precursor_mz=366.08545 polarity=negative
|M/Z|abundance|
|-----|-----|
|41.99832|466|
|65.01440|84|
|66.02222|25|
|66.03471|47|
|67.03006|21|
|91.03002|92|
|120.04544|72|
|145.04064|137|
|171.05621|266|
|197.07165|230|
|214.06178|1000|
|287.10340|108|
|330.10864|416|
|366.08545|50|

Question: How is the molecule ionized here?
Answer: [M+Cl]-
Question: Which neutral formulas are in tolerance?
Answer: C11H18ClN7O3 (+0.3 ppm), C10H18N7O4P (+0.8 ppm), C11H26ClN3O2S2 (+1.7 ppm), C16H17N3O5 (-2.3 ppm), C12H13F4N7 (-2.4 ppm); 24 CHNOPSFCl formulas within 5 ppm
Question: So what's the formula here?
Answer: C16H17N3O5
Question: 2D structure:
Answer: O=C(Nc1ccn(C2CC(O)C(CO)O2)c(=O)n1)c1ccccc1
Question: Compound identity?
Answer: N4-Benzoyl-2'-deoxycytidine
Question: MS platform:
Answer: Orbitrap ID-X, MSn scans merged into one pseudo-MS2
Question: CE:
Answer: stepped or merged NCE 15/20/40/60
